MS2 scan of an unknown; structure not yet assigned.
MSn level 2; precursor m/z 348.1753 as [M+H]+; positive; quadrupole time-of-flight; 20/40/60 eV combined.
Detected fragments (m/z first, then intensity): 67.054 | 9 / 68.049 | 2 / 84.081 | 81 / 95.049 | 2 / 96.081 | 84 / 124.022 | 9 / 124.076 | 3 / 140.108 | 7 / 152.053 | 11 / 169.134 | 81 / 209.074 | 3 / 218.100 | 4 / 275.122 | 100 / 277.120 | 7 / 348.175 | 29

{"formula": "C18H25N3O2S", "smiles": "CCNC(=O)C1(NCC(=O)N2CCSc3ccccc32)CCCC1"}
